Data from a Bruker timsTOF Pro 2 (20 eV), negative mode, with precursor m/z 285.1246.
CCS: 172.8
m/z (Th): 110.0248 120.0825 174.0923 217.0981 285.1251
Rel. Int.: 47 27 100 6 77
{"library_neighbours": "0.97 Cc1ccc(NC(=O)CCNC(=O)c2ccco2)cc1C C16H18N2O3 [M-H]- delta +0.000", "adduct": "[M-H]-", "formula": "C16H18N2O3", "fragments": "174.0923 C11H12NO-, 120.0825 C8H10N-, 110.0248 C5H4NO2-", "groups": "amide, benzene ring, furan", "name": "N-(3,5-dimethylphenyl)-3-[(furan-2-yl)formamido]propanamide", "smiles": "Cc1cc(C)cc(NC(=O)CCNC(=O)c2ccco2)c1"}
